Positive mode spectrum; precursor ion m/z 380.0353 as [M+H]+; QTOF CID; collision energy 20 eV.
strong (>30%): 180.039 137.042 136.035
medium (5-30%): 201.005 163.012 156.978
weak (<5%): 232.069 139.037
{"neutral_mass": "379.0272", "candidate_formulas": "C20H11Cl2N3O (+0.3 ppm), C12H12Cl2F5N3O (+0.7 ppm), C13H12F3N3O3S2 (+2.1 ppm), C16H3F2N7O3 (+3.9 ppm); 171 CHNOPSFCl formulas within 10 ppm", "formula": "C13H12F3N3O3S2", "precursor_ion": "C13H13F3N3O3S2+", "smiles": "CC1CC(NC(=O)c2cc(C(F)(F)F)n[nH]2)c2ccsc2S1(=O)=O"}
